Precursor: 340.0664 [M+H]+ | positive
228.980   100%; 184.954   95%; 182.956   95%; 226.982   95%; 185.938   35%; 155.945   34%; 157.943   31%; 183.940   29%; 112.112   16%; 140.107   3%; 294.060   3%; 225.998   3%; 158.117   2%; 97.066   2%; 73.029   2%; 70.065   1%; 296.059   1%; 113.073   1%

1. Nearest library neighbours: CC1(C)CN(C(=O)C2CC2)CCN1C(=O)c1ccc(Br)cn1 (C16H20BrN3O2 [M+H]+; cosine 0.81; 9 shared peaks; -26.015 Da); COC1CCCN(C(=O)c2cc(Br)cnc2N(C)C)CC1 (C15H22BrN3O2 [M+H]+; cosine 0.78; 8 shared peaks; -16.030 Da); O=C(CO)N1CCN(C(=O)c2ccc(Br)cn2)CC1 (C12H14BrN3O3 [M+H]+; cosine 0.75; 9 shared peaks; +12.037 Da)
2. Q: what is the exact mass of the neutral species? 339.0582
3. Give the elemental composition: C14H18BrN3O2
4. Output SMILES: CC(C)CC1C(=O)NCCN1C(=O)c1ncccc1Br
5. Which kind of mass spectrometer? Bruker timsTOF Pro 2
6. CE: 40 eV
7. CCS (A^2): 164.7
